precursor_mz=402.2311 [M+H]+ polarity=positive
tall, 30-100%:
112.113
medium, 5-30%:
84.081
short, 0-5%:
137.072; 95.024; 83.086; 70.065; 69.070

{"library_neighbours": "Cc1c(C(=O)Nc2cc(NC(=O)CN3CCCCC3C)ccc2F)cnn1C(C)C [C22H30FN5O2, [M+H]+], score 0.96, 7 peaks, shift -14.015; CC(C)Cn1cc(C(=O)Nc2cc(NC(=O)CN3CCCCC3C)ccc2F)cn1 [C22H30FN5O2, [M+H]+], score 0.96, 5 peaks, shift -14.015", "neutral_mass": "401.2227", "candidate_formulas": "C21H28FN5O2 (+2.8 ppm), C18H32FN5O2S (-5.6 ppm), C11H32N9O5P (-6.4 ppm), C26H28FN3 (-7.2 ppm), C21H33F2NO2S (+9.5 ppm); 59 CHNOPSFCl formulas within 10 ppm", "formula": "C21H28FN5O2", "diagnostic_ions": "84.081 = tetrahydropyridinium (piperidine type)", "smiles": "CC1CCCCN1CC(=O)Nc1ccc(F)c(NC(=O)c2cnn(C(C)C)c2)c1", "instrument": "Bruker timsTOF Pro 2", "collision_energy": "60 eV", "ccs": "204.7"}
